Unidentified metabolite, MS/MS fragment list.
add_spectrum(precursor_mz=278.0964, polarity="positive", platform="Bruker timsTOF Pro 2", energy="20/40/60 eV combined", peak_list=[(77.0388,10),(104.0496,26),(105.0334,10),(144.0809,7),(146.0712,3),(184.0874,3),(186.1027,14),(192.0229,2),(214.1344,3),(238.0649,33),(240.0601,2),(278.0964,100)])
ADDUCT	[M+H]+
FORMULA	C13H15N3O2S
SMILES	C=CCn1c(-c2ccccc2)nnc1S(=O)(=O)CC
